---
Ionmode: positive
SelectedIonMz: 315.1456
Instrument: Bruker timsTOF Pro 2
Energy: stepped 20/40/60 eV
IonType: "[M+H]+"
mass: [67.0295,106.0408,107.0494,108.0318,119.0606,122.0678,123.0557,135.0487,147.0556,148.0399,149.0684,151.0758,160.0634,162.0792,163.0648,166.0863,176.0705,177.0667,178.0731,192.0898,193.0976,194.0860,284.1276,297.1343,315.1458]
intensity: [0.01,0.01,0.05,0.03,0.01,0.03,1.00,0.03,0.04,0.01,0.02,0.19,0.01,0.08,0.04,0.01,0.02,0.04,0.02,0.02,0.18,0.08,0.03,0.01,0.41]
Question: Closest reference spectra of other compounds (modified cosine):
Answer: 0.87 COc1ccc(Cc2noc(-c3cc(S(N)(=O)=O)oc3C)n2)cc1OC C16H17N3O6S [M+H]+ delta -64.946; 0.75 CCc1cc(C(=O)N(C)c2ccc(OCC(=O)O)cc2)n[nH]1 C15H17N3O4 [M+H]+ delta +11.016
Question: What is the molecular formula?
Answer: C16H18N4O3
Question: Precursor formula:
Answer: C16H19N4O3+
Question: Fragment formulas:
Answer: 193.0976 C10H13N2O2+; 162.0792 C9H10N2O+; 151.0758 C9H11O2+
Question: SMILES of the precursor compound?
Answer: CCc1cc(-c2nc(Cc3ccc(OC)c(OC)c3)no2)n[nH]1
